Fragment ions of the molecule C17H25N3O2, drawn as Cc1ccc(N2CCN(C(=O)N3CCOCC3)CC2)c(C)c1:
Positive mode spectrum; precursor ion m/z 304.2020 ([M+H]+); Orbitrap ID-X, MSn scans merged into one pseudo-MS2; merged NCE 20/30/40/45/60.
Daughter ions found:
moderate (5–30 %): 42.034 [C2H4N+],56.049 [C3H6N+],58.065 [C3H8N+],86.096,105.070 [C8H9+],117.057 [C8H7N+],130.065 [C9H8N+],134.096 [C9H12N+],146.096 [C10H12N+],148.112 [C10H14N+],157.097 [C7H13N2O2+],160.112 [C11H14N+],172.112 [C12H14N+],188.131 [C12H16N2+]. major (> 30 %): 70.029 [C3H4NO+],114.055 [C5H8NO2+],131.073 [C9H9N+],132.081 [C9H10N+],217.134 [C13H17N2O+],304.202 [C17H26N3O2+].
